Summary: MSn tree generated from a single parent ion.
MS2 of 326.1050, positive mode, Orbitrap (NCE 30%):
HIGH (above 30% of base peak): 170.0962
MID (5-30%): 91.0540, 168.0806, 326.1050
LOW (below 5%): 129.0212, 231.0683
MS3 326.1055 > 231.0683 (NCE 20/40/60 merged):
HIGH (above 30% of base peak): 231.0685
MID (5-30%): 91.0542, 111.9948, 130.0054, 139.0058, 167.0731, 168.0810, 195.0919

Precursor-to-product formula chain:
C18H17ClN3O+ -(C5H5NO)-> C13H12ClN2+
{"adduct": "[M+H]+", "formula": "C18H16ClN3O", "smiles": "O=C(Nc1ccc(Cl)nc1)C(Cc1ccccc1)n1cccc1"}
